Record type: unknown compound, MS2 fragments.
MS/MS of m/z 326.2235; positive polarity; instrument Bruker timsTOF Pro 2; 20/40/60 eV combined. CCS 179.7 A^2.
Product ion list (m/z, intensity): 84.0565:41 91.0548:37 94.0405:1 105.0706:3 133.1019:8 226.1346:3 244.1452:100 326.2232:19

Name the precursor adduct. [M+H]+
What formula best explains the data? C20H27N3O
Deduced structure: CC(C)C(C(=O)Nc1ccn(C2CCCCC2)n1)c1ccccc1
